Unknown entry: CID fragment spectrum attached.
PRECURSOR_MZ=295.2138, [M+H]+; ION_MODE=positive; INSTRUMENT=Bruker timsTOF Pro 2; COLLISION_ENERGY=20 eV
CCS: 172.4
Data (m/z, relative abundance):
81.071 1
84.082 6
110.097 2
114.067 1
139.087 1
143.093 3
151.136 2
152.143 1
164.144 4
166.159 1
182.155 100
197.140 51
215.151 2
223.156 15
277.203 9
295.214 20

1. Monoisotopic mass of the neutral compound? 294.2056
2. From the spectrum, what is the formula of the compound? C15H26N4O2
3. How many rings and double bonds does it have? 5
4. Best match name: 5-({7,7-dimethyl-6-oxa-9-azaspiro[4.5]decan-9-yl}methyl)-N,N-dimethyl-1,2,4-oxadiazol-3-amine
5. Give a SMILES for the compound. CN(C)c1noc(CN2CC(C)(C)OC3(CCCC3)C2)n1
